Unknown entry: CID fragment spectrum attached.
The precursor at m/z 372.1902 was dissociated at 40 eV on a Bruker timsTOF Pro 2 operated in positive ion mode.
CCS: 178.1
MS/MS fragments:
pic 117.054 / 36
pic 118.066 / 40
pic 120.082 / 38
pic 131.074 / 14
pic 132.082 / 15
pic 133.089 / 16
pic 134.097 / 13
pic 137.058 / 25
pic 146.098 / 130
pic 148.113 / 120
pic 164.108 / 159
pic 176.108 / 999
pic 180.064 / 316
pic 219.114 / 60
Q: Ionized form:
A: [M+H]+
Q: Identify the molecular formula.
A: C18H24F3N3O2
Q: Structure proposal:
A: O=C(NCc1ccccc1N1CCOCC1)N1CCCC(C(F)(F)F)C1
